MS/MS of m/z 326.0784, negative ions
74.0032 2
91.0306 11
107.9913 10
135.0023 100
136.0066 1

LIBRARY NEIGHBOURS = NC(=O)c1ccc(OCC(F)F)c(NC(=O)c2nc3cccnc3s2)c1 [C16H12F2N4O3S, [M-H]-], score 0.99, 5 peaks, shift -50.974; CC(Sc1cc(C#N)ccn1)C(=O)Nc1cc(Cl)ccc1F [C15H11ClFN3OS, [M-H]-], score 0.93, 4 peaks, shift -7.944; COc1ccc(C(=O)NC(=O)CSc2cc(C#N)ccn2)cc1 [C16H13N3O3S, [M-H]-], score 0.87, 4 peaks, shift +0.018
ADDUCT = [M-H]-
NEUTRAL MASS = 327.0853
FORMULA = C14H15F2N3O2S
FRAGMENTS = 135.0023 C6H3N2S-
SMILES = O=C(NCC1(O)CCC(F)(F)CC1)c1nc2cccnc2s1
INSTRUMENT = Bruker timsTOF Pro 2
COLLISION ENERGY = 60 eV
CCS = 174.1
